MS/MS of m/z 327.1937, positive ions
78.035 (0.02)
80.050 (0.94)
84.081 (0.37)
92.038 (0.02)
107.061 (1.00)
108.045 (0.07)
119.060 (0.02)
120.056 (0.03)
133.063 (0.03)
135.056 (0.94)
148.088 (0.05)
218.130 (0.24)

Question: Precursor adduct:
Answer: [M+H]+
Question: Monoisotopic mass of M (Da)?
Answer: 326.1855
Question: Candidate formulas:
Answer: C17H22N6O (+2.8 ppm), C13H27FN2O6 (+3.4 ppm), C22H24F2 (+5.6 ppm), C14H32ClN2O2P (-7.9 ppm), C15H32Cl2N2O (-8.4 ppm); 32 CHNOPSFCl formulas within 10 ppm
Question: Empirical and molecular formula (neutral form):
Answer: C17H22N6O
Question: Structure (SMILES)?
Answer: C1(c2cn(CC3CCCN3C(=O)c3c[nH]nc3C3CC3)nn2)CC1
Question: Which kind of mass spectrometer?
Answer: Bruker timsTOF Pro 2
Question: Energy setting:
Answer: 60 eV
Question: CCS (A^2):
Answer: 177.5
